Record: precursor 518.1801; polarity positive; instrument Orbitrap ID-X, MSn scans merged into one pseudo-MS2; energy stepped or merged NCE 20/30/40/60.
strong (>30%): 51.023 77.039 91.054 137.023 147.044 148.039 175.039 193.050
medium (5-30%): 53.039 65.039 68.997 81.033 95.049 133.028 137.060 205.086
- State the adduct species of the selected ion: [M+H]+
- Determine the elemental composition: C29H27NO8
- Compound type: Benzene and substituted derivatives / Benzophenones
- Tentative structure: O=C(O)CCc1cc(C(=O)c2ccc(OC3CCCC3)cc2O)ccc1OCc1ccc2c(=O)[nH]oc2c1
